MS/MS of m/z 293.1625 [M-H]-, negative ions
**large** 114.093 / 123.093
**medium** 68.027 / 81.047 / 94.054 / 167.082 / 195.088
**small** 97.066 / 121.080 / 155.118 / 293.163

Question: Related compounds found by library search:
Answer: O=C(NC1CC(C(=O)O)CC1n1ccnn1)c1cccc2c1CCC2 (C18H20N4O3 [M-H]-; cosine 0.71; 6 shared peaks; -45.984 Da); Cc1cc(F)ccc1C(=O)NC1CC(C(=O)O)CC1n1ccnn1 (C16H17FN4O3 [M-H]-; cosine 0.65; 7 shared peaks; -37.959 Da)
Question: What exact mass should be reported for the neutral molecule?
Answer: 294.1692
Question: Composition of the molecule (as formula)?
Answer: C14H22N4O3
Question: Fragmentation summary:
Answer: 114.093 C6H12NO-, 94.054 C5H6N2-, 68.027 C2H2N3-
Question: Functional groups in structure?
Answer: carboxylic acid, amide
Question: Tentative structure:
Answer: CC(C)CCC(=O)NC1CC(C(=O)O)CC1n1ccnn1
Question: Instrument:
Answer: Bruker timsTOF Pro 2
Question: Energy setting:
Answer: 40 eV
Question: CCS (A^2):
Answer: 171.2
